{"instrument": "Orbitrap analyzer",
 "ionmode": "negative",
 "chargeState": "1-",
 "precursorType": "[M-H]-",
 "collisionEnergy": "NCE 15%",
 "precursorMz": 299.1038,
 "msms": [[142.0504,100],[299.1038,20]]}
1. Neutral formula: C16H16N2O4
2. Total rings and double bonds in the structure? 10
3. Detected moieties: carboxylic acid; amide; benzene ring; pyridine
4. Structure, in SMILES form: C(=O)(O)C1CCC1C(=O)NCc1c[nH]c(=O)c2ccccc12
